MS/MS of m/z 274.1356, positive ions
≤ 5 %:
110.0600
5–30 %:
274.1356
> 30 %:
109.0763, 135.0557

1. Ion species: [M+H]+
2. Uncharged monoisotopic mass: 273.1277
3. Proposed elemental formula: C15H16FN3O
4. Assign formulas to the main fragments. 135.0557 C7H7N2O+, 109.0763 C6H9N2+
5. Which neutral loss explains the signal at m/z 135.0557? C8H10FN
6. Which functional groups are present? urea; benzene ring; pyridine; aryl fluoride
7. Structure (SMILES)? c1(C)cnccc1NC(=O)NCCc1cccc(F)c1
8. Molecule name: 1-[2-(3-fluorophenyl)ethyl]-3-(3-methylpyridin-4-yl)urea
9. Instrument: Bruker timsTOF Pro 2
10. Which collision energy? 20 eV
11. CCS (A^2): 165.2
